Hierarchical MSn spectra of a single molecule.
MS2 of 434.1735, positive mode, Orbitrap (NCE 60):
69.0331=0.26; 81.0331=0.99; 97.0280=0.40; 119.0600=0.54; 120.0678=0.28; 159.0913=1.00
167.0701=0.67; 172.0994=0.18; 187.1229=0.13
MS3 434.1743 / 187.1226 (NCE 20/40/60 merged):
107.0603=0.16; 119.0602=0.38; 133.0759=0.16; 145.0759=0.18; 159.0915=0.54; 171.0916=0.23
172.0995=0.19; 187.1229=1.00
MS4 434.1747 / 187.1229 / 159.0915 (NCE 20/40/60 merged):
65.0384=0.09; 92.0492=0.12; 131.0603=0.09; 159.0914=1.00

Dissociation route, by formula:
C21H28N3O5S+, minus C9H13NO5S gives C12H15N2+, minus C2H4 gives C10H11N2+
ADDUCT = [M+H]+
FORMULA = C21H27N3O5S
SMILES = c1cc(C(=O)N2CCC(N3c4ccccc4N(C)S3(=O)=O)CC2)oc1COC(C)C
